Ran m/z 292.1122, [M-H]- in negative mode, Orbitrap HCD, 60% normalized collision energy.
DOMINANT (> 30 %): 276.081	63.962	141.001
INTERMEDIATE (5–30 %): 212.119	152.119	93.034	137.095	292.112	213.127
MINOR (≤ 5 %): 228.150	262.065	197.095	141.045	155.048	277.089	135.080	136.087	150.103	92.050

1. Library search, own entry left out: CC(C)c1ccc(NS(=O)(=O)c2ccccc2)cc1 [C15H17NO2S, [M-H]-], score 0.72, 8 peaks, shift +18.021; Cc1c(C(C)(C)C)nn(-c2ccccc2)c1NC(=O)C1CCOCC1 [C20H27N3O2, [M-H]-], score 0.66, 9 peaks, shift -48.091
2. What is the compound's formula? C14H19N3O2S
3. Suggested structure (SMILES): Cn1nc(C(C)(C)C)cc1NS(=O)(=O)c1ccccc1
